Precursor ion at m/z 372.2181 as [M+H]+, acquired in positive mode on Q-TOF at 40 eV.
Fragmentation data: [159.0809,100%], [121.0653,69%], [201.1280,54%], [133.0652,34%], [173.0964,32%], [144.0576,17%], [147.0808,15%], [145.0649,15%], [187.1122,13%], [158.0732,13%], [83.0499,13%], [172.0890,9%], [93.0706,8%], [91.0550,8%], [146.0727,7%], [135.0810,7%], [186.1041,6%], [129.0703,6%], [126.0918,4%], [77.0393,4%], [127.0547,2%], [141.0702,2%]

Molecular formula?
C22H29NO4
Structure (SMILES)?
COc1ccc(C2(C(=O)N3CCOC4(CCOC4)C3)CC3(CCC3)C2)cc1
